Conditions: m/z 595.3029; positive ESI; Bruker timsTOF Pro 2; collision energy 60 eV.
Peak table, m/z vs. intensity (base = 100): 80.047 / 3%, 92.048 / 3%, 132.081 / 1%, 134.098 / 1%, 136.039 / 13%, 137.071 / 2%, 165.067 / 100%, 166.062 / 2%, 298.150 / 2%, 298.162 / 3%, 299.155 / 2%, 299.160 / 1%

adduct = [2M+H]+
neutral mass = 297.1477
formula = C17H19N3O2
groups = amide; benzene ring
smiles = C1C(C)c2ccccc2N1C(=O)c1c(C)c(C)nn(C)c1=O
name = 2,5,6-trimethyl-4-(3-methyl-2,3-dihydro-1H-indole-1-carbonyl)-2,3-dihydropyridazin-3-one
